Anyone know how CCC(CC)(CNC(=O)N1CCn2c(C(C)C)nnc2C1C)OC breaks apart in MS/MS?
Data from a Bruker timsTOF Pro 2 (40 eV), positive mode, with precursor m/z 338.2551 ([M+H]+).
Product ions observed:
70.065 18 C4H8N+
112.087 17 C5H10N3+
123.079 6
138.067 7
138.103 100 C7H12N3+
165.078 13 C7H9N4O+
179.130 16 C9H15N4+
181.146 95 C9H17N4+
195.150 31 C11H19N2O+
207.125 82 C10H15N4O+
224.151 16 C10H18N5O+
306.229 18 C16H28N5O+
